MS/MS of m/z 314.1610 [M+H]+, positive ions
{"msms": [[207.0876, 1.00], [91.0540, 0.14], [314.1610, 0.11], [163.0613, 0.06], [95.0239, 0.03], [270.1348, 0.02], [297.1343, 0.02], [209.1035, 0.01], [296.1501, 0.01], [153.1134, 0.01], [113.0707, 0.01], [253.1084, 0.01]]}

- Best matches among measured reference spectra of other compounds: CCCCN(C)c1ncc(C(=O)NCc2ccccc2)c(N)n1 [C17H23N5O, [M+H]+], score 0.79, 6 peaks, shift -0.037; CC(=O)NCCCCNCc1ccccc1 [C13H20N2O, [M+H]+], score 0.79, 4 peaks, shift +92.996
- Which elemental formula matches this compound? C16H19N5O2
- Which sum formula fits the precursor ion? C16H20N5O2+
- Major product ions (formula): 207.0876 C9H11N4O2+; 163.0613 C7H7N4O+; 91.0540 C7H7+
- Propose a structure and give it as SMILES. Nc1nc(N2CCOCC2)ncc1C(=O)NCc1ccccc1
- Which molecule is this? 4-AMINO-N-BENZYL-2-(MORPHOLIN-4-YL)PYRIMIDINE-5-CARBOXAMIDE
- Instrument: Orbitrap ID-X
- Which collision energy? NCE 45%
